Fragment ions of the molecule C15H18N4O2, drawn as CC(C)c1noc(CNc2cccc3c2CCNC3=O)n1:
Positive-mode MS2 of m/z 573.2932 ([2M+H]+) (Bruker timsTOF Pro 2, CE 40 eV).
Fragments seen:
113.073,6 132.080,6(C9H10N+) 175.087,82(C10H11N2O+) 287.150,100(C15H19N4O2+)
Collision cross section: 223.2
